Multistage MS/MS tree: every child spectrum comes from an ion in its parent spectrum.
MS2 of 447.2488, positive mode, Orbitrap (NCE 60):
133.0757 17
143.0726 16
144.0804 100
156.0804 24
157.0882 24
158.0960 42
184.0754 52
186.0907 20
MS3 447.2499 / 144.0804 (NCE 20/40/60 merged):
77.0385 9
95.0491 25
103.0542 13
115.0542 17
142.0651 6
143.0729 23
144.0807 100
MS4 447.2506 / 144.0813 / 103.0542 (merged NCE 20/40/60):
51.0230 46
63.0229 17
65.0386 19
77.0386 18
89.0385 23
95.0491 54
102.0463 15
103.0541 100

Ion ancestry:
C25H31N6O2+, minus C15H21N5O2 gives C10H10N+, minus C2H3N gives C8H7+
Adduct: [M+H]+
Formula: C25H30N6O2
Smiles: c1ccc(-n2nnc(C(=O)Nc3ccc(C(=O)NC(C)C)cc3C)c2C)c2c1CN(C)CC2
